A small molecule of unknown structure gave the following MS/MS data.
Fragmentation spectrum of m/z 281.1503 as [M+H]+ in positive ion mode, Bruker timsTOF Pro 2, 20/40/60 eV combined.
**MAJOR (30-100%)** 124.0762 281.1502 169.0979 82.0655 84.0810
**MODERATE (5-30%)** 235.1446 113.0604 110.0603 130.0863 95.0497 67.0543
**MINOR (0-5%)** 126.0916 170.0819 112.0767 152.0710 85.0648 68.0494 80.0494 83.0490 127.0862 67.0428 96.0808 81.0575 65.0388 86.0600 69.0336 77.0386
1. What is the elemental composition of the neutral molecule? C14H20N2O4
2. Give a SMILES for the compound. Cc1noc(C)c1C(C)C(=O)NC(C)(C(=O)O)C1CC1
